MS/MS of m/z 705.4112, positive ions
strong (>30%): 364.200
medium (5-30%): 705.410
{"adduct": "[2M+Na]+", "formula": "C20H27N3O2", "fragments": "364.200 C20H27N3NaO2+", "instrument": "Bruker timsTOF Pro 2", "collision_energy": "20 eV", "ccs": "258.6"}
